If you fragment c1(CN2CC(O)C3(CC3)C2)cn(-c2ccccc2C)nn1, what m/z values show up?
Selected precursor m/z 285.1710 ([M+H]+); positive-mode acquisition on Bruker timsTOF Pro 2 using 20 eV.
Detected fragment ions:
285.171 29 C16H21N4O+
268.168 6 C16H20N4+
267.160 41 C16H19N4+
257.165 32
239.155 10
173.110 3
150.094 2
144.082 100
133.088 3
132.082 4
126.093 16 C7H12NO+
122.097 9
118.064 3
114.092 2 C6H12NO+
96.081 33 C6H10N+
94.065 2 C6H8N+
CCS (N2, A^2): 174.5
